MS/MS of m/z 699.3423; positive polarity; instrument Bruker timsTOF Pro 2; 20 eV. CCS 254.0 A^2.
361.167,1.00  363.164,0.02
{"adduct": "[2M+Na]+", "formula": "C16H26N4O2S", "rdbe": "6"}
